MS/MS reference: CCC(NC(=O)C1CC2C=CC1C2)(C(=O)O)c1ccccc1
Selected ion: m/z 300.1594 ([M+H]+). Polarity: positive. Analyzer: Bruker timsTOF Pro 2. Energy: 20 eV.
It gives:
strong (>30%): 93.0706 121.0653 134.0968 163.0757 180.1023 188.1074 234.1129
medium (5-30%): 72.0450 79.0545 91.0545 107.0493 135.0809 138.0918 145.0653 216.1022 300.1599
